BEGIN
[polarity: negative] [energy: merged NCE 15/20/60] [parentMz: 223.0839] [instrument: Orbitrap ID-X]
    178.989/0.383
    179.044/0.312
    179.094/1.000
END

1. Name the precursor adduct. [M-H]-
2. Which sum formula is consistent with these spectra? C9H12N4O3
3. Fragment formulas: 179.094 C8H11N4O-
4. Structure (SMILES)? O=C(O)c1cn(CC(=O)N2CCCC2)nn1
